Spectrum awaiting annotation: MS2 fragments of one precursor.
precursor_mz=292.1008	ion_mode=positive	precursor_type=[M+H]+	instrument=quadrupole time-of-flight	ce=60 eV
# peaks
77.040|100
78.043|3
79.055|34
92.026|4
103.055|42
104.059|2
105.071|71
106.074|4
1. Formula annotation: C15H17NO3S
2. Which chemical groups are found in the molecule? methoxy, sulfonamide, benzene ring
3. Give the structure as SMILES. O(C)c1ccccc1S(=O)(=O)NCCc1ccccc1
